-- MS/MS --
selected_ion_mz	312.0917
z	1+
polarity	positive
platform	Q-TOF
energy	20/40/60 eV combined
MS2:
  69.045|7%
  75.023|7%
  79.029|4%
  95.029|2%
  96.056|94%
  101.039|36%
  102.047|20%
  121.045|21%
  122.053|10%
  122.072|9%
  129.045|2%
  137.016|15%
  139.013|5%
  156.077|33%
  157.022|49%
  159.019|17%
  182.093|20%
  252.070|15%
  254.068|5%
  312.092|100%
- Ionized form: [M+H]+
- Formula: C14H15ClFN3O2
- Which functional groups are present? ester, methoxy, aniline nitrogen, benzene ring, pyrazole, aryl fluoride, aryl chloride
- Translate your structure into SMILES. COC(=O)Cn1ccc(NC(C)c2cccc(Cl)c2F)n1
